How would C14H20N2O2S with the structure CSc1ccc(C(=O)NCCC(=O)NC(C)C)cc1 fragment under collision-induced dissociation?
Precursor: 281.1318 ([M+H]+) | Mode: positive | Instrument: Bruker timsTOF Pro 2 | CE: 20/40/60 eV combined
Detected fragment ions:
77.0397	4	C6H5+
79.0557	5	C6H7+
108.0036	2	C6H4S+
114.0923	2	C6H12NO+
123.0273	10	C7H7S+
151.0223	100	C8H7OS+
222.0593	25	C11H12NO2S+
